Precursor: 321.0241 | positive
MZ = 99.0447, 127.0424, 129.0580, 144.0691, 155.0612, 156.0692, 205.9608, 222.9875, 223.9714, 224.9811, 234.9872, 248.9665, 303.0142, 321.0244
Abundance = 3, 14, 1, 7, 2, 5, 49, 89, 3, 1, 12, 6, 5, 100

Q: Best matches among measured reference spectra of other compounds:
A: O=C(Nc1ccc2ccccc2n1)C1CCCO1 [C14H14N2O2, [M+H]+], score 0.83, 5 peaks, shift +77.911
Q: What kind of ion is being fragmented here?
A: [M+H]+
Q: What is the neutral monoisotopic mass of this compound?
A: 320.0160
Q: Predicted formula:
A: C14H13BrN2O2
Q: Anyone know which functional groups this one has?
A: amide; benzene ring; pyridine; aryl bromide
Q: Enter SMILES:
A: O=C(Nc1nccc2cc(Br)ccc12)C1CCOC1
Q: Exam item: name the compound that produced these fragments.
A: N-(6-bromoisoquinolin-1-yl)oxolane-3-carboxamide
Q: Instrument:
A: Bruker timsTOF Pro 2
Q: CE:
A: stepped 20/40/60 eV
Q: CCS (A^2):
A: 161.5
